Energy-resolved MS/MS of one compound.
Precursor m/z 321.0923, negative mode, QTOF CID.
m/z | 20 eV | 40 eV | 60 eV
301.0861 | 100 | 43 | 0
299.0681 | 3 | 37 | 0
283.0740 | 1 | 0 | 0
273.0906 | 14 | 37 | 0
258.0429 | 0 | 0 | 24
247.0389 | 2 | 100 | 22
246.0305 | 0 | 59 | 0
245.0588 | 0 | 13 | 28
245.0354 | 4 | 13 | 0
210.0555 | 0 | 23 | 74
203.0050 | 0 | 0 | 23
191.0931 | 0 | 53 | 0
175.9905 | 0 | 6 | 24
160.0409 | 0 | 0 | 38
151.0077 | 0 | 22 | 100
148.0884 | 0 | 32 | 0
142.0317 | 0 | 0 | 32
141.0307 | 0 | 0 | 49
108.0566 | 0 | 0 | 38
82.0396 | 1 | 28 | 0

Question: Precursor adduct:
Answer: [M-H]-
Question: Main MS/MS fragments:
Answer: 301.0861 C15H14ClN4O-, 273.0906 C14H14ClN4-, 258.0429 C13H9ClN3O-, 247.0389 C11H8ClN4O-, 246.0305 C11H7ClN4O-, 245.0588 C12H10ClN4-, 245.0354 C12H8ClN3O-, 210.0555 C11H6N4O-
Question: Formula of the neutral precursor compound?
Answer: C15H16ClFN4O
Question: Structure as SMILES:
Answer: Cc1nc(C2CCCCN2C(=O)c2cc(Cl)ccc2F)n[nH]1
